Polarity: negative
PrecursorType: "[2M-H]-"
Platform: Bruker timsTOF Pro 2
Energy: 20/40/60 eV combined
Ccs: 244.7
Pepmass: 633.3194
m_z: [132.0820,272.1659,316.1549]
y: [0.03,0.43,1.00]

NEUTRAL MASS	317.1627
FORMULA	C18H23NO4
FRAGMENTS	316.1549 C18H22NO4-; 272.1659 C17H22NO2-; 132.0820 C9H10N-
GROUPS	carboxylic acid, amide, benzene ring
SMILES	N1(C(=O)C2CCCOC2CC)CCc2c(cccc2C(=O)O)C1
